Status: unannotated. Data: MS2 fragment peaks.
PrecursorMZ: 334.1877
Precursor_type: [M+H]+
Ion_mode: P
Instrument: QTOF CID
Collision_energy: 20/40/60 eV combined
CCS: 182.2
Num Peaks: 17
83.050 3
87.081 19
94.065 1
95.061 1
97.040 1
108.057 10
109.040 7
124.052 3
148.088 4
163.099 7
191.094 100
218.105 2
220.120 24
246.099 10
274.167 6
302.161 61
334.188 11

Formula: C16H23N5O3
Smiles: CCC(C)(OC)C(=O)N1CC(C)(c2nnc(-c3cn(C)cn3)o2)C1
